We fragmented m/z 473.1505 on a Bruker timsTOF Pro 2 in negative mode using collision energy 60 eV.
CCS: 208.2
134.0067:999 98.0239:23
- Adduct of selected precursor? [M+HCOO]-
- Neutral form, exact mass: 428.1518
- So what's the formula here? C21H24N4O4S
- Write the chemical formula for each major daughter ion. 134.0067 C7H4NS-
- Calculate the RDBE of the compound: 12
- SMILES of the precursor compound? O=C(CN1C(=O)CCC1=O)NC1CCCCCN(C(=O)c2nc3ccccc3s2)C1
